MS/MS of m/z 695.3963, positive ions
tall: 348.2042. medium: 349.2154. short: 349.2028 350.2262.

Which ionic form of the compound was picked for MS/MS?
[2M+H]+
Best-fit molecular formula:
C17H25N5O3
Instrument:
Bruker timsTOF Pro 2
Energy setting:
20 eV
